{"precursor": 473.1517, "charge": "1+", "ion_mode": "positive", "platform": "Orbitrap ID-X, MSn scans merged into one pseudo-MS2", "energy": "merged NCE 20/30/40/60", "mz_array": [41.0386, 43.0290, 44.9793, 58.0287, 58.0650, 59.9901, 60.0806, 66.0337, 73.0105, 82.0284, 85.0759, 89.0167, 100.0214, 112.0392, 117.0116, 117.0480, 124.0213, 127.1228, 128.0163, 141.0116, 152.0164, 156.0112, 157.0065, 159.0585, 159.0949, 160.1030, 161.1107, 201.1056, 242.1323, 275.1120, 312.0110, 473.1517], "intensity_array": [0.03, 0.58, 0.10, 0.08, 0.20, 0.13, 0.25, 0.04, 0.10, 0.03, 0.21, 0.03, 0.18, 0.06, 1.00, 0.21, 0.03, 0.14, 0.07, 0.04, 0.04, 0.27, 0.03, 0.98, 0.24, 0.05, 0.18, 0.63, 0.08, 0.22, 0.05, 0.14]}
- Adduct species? [M+H]+
- Exact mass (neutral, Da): 472.1450
- Formula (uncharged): C19H28N4O6S2
- How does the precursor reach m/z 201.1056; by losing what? C10H12N2O5S
- Which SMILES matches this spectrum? CC(=O)OCC1=C(C(=O)O)N2C(=O)C(NC(=O)CSC(=NC(C)C)NC(C)C)C2SC1
- Substance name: Cefathiamidine
